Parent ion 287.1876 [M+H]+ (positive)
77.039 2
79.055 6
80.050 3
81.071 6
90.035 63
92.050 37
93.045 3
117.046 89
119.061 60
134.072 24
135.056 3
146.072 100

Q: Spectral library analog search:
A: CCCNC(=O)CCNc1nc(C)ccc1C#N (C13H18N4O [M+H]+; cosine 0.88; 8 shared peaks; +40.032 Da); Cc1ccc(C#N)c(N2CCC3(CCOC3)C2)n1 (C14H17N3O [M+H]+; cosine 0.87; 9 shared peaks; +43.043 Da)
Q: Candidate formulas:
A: C13H23FN4O2 (-0.6 ppm), C16H22N4O (+3.4 ppm), C13H26N4OS (-8.4 ppm); 11 CHNOPSFCl formulas within 10 ppm
Q: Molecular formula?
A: C16H22N4O
Q: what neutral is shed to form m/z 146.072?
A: C8H15NO
Q: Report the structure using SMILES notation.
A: N(C)(C)C(=O)C1(CNc2nc(C)ccc2C#N)CCCC1
Q: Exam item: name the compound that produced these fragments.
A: 1-{[(3-cyano-6-methylpyridin-2-yl)amino]methyl}-N,N-dimethylcyclopentane-1-carboxamide
Q: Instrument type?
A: Bruker timsTOF Pro 2
Q: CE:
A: 60 eV
Q: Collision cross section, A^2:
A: 169.0
